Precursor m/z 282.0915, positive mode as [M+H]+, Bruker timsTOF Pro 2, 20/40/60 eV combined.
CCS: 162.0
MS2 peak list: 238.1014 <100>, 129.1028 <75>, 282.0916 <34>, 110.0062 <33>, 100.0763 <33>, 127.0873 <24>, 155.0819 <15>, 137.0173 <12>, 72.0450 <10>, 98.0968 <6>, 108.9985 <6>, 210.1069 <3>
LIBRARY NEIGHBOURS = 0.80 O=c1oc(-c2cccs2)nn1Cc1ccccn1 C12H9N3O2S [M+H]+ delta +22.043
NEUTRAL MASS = 281.0834
FORMULA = C12H15N3O3S
PRECURSOR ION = C12H16N3O3S+
NAME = N,N-diethyl-2-[2-oxo-5-(thiophen-2-yl)-2,3-dihydro-1,3,4-oxadiazol-3-yl]acetamide
SMILES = CCN(CC)C(=O)Cn1nc(-c2cccs2)oc1=O
